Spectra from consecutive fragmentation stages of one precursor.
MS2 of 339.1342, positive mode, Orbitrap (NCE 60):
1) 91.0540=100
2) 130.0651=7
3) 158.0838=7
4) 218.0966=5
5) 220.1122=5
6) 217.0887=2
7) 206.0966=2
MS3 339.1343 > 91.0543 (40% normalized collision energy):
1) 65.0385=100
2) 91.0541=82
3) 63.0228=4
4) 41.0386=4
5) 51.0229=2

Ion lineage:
C19H19N2O4+ -(C12H12N2O4)-> C7H7+
adduct	[M+H]+
formula	C19H18N2O4
smiles	O=C(NC(Cc1c[nH]c2ccccc12)C(=O)O)OCc1ccccc1
